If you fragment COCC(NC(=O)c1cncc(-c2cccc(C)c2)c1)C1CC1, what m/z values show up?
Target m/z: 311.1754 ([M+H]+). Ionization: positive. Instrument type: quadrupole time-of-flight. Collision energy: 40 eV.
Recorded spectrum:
#m/z	Relative intensity
213.1027	100.0
168.0810	26.4
170.0966	21.9
196.0773	7.0
198.0917	6.3
167.0736	4.3
195.0925	3.3
237.1027	2.0
CCS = 186.7
